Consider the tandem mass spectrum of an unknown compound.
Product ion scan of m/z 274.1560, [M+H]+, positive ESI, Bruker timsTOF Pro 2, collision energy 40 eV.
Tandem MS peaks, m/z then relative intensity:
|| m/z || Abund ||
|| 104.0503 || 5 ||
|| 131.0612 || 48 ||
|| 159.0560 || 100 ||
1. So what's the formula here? C15H19N3O2
2. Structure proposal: Cc1nc2c(C(=O)N3CCC(CO)CC3)cccc2[nH]1
